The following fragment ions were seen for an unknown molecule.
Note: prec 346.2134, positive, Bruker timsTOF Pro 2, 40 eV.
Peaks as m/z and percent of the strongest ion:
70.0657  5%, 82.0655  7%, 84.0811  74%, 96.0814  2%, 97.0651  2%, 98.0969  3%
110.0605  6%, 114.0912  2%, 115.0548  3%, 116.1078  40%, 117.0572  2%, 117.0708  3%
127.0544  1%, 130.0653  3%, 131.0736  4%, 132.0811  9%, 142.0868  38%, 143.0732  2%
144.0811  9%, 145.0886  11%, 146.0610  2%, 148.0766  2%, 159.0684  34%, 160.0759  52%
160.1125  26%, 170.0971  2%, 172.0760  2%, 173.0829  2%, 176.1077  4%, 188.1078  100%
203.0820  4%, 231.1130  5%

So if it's [M+H]+, the molecule itself is 346.2134 - 1.0073 = 345.2061 Da.
Within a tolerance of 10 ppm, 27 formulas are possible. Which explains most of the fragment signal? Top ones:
C19H27N3O3 +2.6 ppm, 99%
C9H25F2N9O3 +3.7 ppm, 71%
C24H27NO -9.1 ppm, 89%
Peak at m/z 142.0868: consistent with C7H12NO2+ from C19H27N3O3, impossible for C24H27NO.
Final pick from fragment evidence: C19H27N3O3, at +2.6 ppm, RDBE 8.
Main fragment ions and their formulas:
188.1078 C12H14NO+, loss of C7H14N2O2
160.0759 C10H10NO+, loss of C9H18N2O2
142.0868 C7H12NO2+, loss of C12H16N2O
116.1078 C6H14NO+, loss of C13H14N2O2
84.0811 C5H10N+, loss of C14H18N2O3; tetrahydropyridinium (piperidine type)
Substructure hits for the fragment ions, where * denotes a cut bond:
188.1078 *CCc1c[nH]c2cccc(OCC)c12
160.0759 *c1c[nH]c2cccc(OCC)c12
142.0868 *C(=O)N1CCCC(OC)C1
116.1078 *N1CCCC(OC)C1
Confirmed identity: N-[2-(4-ethoxy-1H-indol-3-yl)ethyl]-3-methoxypiperidine-1-carboxamide, C19H27N3O3, CCOc1cccc2[nH]cc(CCNC(=O)N3CCCC(OC)C3)c12
